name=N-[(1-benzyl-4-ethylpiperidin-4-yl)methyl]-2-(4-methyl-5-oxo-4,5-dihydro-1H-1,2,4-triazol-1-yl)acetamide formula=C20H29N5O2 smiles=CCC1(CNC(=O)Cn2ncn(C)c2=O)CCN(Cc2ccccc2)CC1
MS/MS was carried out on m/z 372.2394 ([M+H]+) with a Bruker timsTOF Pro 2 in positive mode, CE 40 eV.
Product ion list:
Peak m/z | I(rel)
91.055 | 100
112.051 | 7
123.105 | 6
124.113 | 21
214.160 | 17
216.176 | 39
262.167 | 4
370.225 | 4
372.241 | 37
Ion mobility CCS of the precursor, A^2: 187.0
